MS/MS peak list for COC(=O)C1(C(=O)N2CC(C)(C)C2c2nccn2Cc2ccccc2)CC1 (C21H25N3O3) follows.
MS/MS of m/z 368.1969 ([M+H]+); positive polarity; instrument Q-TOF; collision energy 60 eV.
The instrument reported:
ABUNDANT (above 30% of base peak) | 91.055 [C7H7+]
LESS ABUNDANT (5-30%) | 95.013 [C5H3O2+]; 127.040 [C6H7O3+]
LOW ABUNDANCE (below 5%) | 122.085 [C7H10N2+]
